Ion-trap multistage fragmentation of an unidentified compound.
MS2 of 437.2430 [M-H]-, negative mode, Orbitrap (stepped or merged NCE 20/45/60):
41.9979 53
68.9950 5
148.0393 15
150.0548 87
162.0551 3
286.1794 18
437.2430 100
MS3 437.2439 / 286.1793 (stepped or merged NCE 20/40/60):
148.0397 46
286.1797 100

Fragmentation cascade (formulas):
C26H33N2O4-, minus C8H9NO2 gives C18H24NO2-
What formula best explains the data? C26H34N2O4. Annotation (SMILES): COc1ccc(C(=O)NCC2(C)CC(NC(=O)c3ccc(OC)cc3)CC(C)(C)C2)cc1.
